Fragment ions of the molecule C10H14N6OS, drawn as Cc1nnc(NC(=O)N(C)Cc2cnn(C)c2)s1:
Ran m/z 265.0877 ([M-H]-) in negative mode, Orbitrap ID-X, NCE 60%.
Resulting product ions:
40.006 23
41.014 30 CHN2-
41.998 19 CNO-
95.061 11 C5H7N2-
98.036 39
122.072 16 C6H8N3-
192.089 100
